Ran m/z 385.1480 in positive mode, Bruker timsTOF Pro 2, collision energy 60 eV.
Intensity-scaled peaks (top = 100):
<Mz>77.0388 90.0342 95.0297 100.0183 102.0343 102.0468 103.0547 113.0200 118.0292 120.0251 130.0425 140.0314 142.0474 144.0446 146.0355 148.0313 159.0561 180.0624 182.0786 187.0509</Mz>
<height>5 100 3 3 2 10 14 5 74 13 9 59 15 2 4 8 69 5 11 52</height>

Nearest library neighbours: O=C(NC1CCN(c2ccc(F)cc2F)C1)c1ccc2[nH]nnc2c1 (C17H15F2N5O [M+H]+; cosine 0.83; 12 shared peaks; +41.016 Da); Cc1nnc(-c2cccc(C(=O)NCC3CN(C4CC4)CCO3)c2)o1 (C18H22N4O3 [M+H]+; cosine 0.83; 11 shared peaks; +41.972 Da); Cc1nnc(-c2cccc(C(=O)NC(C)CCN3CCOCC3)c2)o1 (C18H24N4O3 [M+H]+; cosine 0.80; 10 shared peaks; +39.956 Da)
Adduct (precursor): [M+H]+
Best-fit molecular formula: C20H18F2N4O2
Ion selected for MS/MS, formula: C20H19F2N4O2+
Identify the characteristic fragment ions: 77.0388 = phenyl
Structure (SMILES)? Cc1nnc(-c2cccc(C(=O)NC3CCN(c4c(F)cccc4F)C3)c2)o1
